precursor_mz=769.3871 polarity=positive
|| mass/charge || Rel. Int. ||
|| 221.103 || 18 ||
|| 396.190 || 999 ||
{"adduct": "[2M+Na]+", "formula": "C20H27N3O4", "fragments": "396.190 C20H27N3NaO4+", "instrument": "Bruker timsTOF Pro 2", "collision_energy": "20/40/60 eV combined", "ccs": "261.3"}
